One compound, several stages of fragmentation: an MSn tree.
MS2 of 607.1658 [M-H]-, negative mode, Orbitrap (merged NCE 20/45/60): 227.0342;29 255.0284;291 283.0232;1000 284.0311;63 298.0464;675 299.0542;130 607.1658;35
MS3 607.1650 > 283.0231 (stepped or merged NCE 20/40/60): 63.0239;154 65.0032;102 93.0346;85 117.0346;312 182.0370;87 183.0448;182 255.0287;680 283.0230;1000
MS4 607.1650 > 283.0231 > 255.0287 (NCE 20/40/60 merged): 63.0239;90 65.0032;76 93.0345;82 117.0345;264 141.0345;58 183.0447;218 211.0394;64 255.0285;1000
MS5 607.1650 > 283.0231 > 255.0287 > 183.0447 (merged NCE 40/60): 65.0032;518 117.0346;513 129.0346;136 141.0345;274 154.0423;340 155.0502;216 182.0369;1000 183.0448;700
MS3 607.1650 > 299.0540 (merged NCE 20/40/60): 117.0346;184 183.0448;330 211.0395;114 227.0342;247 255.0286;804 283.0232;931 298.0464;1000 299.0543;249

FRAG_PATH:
C28H31O15- -(C13H24O9)-> C15H7O6- -(CO)-> C14H7O5-
C28H31O15- -(C12H20O9)-> C16H11O6-
FORMULA	C28H32O15
SMILES	COc1ccc(-c2oc3cc(OC4OC(C)C(O)C(O)C4O)cc(O)c3c(=O)c2OC2OC(CO)C(O)C(O)C2O)cc1
REPORTED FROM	Asplenium bulbiferum
